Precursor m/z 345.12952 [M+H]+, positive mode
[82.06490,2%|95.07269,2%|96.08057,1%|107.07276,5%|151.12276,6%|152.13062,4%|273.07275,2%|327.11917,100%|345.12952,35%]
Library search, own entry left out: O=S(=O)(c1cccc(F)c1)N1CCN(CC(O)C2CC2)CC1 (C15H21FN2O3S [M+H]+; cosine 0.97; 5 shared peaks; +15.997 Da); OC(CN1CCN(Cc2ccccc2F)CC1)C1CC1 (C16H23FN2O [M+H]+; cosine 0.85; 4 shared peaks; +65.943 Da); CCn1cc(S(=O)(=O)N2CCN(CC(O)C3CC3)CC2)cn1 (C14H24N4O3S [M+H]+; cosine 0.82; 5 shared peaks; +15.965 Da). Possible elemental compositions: C12H20ClF3N4O2 (-1.3 ppm), C15H24N2O3S2 (-1.7 ppm), C23H20OS (-3.6 ppm), C15H22ClFN4S (-4.4 ppm); 37 CHNOPSFCl formulas within 5 ppm. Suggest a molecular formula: C15H24N2O3S2. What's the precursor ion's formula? C15H25N2O3S2+. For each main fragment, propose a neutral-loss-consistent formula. 327.11917 C15H23N2O2S2+; 151.12276 C9H15N2+; 107.07276 C7H9N+. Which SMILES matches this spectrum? CCc1ccc(S(=O)(=O)N2CCN(CC(O)C3CC3)CC2)s1. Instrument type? Orbitrap ID-X. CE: NCE 20.
